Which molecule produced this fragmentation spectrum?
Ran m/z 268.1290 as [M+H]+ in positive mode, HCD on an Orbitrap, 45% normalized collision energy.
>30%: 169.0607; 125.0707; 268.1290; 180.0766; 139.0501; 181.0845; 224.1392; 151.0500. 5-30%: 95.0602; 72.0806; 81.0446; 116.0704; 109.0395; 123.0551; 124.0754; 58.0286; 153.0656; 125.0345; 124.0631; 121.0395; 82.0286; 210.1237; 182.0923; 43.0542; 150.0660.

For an [M+H]+ ion, the uncharged species has mass 268.1290 - 1.0073 = 267.1217 Da.
Searched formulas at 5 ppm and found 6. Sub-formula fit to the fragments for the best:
C10H19F2N3OS +0.1 ppm, 49%
C12H17N3O4 -0.7 ppm, 100%
C7H18ClN7O2 +2.5 ppm, 47%
C13H18FN3S +4.4 ppm, 14%
Second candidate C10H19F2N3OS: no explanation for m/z 180.0766. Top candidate C12H17N3O4: C8H10N3O2+.
Formula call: C12H17N3O4 | -0.7 ppm | RDBE 6
Annotated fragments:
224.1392 C11H18N3O2+, loss of carbon dioxide (CO2)
181.0845 C8H11N3O2+, loss of C4H7O2
180.0766 C8H10N3O2+, loss of C4H8O2
139.0501 C6H7N2O2+, loss of C6H11NO2
125.0707 C6H9N2O+, loss of C6H9NO3
Putative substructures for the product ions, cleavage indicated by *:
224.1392 *CN(CCC)C(=O)c1cnc2n1CCOC2
125.0707 *c1cnc2n1CCOC2
Formula C12H17N3O4 - structure CCCN(CC(=O)O)C(=O)c1cnc2n1CCOC2.
